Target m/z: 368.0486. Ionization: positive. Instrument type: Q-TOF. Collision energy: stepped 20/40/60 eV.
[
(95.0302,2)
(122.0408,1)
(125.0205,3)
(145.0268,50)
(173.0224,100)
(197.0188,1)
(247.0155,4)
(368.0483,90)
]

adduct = [M+H]+
formula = C16H9F4N3OS
precursor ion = C16H10F4N3OS+
smiles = O=C(Nc1nc(-c2ccc(F)cc2)ns1)c1ccc(F)c(C(F)F)c1
